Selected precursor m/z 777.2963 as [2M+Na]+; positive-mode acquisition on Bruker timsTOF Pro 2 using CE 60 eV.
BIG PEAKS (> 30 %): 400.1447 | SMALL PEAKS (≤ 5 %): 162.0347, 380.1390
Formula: C19H21F2N3O3
Rdbe: 10
Smiles: CC(C)(C)NC(=O)c1ccccc1NC(=O)c1ccnc(OCC(F)F)c1
Name: N-[2-(tert-butylcarbamoyl)phenyl]-2-(2,2-difluoroethoxy)pyridine-4-carboxamide
